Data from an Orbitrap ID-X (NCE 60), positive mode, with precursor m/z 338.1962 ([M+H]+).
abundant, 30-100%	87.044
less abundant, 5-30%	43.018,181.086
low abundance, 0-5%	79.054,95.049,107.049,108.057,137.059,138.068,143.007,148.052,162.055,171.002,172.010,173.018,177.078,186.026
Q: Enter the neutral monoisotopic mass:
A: 337.1889
Q: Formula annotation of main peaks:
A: 181.086 C10H13O3+, 87.044 C4H7O2+, 43.018 C2H3O+
Q: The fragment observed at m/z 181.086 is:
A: C10H13O3+
Q: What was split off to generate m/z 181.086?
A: C8H15NO2
Q: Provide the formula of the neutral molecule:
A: C18H27NO5
Q: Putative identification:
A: 6,6-dimethyl-7-(3,4,5-trimethoxyphenyl)-1,4-dioxa-8-azaspiro[4.5]decane
Q: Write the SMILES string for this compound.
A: COc1cc(C2NCCC3(OCCO3)C2(C)C)cc(OC)c1OC
